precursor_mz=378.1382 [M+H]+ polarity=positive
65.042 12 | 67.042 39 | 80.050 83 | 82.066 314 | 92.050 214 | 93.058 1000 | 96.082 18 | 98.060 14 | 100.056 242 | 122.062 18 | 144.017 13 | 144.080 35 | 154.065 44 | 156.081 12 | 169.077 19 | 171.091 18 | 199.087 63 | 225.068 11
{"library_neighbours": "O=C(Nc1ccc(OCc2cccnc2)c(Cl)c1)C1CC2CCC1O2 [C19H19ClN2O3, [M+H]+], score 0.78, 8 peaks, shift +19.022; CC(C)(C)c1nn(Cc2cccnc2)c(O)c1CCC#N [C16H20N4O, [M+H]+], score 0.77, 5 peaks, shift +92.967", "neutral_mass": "377.1306", "candidate_formulas": "C19H21ClFN3O2 (+0.8 ppm), C18H26Cl2FNO2 (-4.1 ppm), C12H23F3N3O5P (-4.8 ppm), C17H20ClF4N3 (+7.3 ppm), C16H25Cl2N3O3 (+9.6 ppm); 103 CHNOPSFCl formulas within 10 ppm", "formula": "C19H21ClFN3O2", "name": "N-{3-chloro-4-[(pyridin-3-yl)methoxy]phenyl}-2-(3-fluoropiperidin-4-yl)acetamide", "smiles": "O=C(CC1CCNCC1F)Nc1ccc(OCc2cccnc2)c(Cl)c1", "instrument": "Bruker timsTOF Pro 2", "collision_energy": "60 eV", "ccs": "177.5"}
